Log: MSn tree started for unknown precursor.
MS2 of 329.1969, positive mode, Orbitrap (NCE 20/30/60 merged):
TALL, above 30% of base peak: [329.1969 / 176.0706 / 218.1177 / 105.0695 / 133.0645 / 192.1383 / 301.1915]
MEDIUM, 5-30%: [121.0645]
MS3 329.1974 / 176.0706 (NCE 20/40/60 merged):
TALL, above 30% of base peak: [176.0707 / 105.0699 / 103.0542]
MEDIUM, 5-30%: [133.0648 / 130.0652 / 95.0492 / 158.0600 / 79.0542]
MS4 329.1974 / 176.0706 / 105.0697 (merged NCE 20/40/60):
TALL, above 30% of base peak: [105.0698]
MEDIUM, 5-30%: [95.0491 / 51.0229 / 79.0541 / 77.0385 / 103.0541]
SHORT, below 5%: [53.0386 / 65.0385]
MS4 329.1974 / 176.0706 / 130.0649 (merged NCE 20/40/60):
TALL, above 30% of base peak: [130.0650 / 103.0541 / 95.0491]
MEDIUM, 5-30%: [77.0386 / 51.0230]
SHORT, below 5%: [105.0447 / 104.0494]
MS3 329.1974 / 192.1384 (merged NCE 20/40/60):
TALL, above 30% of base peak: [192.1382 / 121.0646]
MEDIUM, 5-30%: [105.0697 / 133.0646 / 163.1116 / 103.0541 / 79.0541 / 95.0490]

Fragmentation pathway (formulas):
C18H25N4O2+, minus C8H15N3 gives C10H10NO2+, minus C2HNO2 gives C8H9+
C18H25N4O2+, minus C8H15N3 gives C10H10NO2+, minus CH2O2 gives C9H8N+
C18H25N4O2+, minus C6H7N3O gives C12H18NO+
{"adduct": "[M+H]+", "formula": "C18H24N4O2", "smiles": "CCCOc1ccc2c(c1)CCN(C(=O)Cc1cn(CC)nn1)C2"}
